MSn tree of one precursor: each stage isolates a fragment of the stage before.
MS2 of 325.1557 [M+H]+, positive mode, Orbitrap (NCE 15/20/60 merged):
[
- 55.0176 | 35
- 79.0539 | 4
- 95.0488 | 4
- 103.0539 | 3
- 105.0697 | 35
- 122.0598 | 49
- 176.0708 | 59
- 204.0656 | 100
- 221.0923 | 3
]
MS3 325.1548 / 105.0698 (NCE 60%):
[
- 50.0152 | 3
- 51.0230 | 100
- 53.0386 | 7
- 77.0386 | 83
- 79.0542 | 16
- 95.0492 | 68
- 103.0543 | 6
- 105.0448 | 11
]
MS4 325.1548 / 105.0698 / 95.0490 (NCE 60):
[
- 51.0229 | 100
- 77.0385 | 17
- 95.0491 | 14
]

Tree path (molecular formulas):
C19H21N2O3+, minus C11H12N2O3 gives C8H9+
Formula	C19H20N2O3
Smiles	CC(NC(=O)CN1C(=O)CCOc2ccccc21)c1ccccc1
